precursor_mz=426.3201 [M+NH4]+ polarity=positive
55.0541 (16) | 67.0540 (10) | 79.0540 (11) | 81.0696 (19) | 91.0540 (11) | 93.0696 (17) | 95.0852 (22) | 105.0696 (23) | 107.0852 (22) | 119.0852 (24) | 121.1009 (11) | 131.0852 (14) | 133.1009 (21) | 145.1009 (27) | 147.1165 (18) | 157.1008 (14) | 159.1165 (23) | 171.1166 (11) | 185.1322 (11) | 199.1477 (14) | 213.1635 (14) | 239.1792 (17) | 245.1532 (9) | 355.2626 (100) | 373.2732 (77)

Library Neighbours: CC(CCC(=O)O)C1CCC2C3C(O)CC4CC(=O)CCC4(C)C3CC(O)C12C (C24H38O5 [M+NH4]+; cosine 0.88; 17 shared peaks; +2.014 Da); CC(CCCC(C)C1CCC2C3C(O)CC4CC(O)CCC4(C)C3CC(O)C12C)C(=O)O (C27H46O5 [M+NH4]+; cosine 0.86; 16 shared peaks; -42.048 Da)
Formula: C24H40O5
Class: Bile acids, alcohols and derivatives
Np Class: Terpenoids / Steroids
Name: cholic acid
Smiles: CC(CCC(=O)O)C1CCC2C3C(O)CC4CC(O)CCC4(C)C3CC(O)C12C
Reported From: Homo sapiens, Caenorhabditis elegans
Instrument: Orbitrap ID-X, MSn scans merged into one pseudo-MS2
Collision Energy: merged NCE 15/20/40/60
